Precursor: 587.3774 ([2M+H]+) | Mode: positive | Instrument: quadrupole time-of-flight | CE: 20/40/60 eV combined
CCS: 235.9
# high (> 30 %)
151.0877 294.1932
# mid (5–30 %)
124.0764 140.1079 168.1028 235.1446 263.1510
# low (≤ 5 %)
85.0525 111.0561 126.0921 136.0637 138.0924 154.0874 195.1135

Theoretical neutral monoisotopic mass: 293.1852. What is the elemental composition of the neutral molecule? C14H23N5O2. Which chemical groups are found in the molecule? amide; secondary amine; morpholine. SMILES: CNC(C)c1cn(CC(=O)N2CCOCC2C2CC2)nn1.
